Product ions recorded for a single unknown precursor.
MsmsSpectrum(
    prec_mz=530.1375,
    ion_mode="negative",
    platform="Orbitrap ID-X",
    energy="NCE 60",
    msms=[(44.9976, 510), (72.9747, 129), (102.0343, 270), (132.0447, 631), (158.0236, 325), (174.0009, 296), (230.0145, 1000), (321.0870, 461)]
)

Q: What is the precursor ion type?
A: [M+HCOO]-
Q: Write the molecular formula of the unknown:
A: C27H23N3O4S
Q: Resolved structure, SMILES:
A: COc1cccc(Cn2c(SCC(=O)NCc3ccccc3)nc3c(oc4ccccc43)c2=O)c1
